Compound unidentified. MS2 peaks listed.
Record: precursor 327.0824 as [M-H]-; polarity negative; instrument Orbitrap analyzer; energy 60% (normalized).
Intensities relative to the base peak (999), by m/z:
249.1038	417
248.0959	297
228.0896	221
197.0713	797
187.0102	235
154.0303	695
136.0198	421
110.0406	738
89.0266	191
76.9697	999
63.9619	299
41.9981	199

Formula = C14H17FN2O4S
Smiles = CS(=O)(=O)Nc1cc(C(=O)N2CCOCC23CC3)ccc1F
Name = N-(2-fluoro-5-{7-oxa-4-azaspiro[2.5]octane-4-carbonyl}phenyl)methanesulfonamide
